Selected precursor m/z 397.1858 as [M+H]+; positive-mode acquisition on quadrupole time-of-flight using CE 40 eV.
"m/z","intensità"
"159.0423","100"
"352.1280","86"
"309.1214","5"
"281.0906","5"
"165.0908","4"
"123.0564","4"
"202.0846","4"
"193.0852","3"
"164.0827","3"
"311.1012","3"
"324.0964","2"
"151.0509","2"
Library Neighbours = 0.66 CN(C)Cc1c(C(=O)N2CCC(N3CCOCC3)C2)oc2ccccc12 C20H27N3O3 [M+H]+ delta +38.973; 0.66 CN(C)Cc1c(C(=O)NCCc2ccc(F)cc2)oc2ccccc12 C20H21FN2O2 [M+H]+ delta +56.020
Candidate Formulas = C13H28N6O6S (-1.5 ppm), C19H23F3N4O2 (+3.1 ppm), C15H30Cl2N6O2 (-5.6 ppm), C12H20F4N10O (+7.0 ppm); 104 CHNOPSFCl formulas within 10 ppm
Formula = C19H23F3N4O2
Groups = amide, tertiary amine, benzene ring, trifluoromethyl
Smiles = Cc1nc(C(=O)N(CCN(C)C)Cc2cccc(C(F)(F)F)c2)c(=O)[nH]c1C
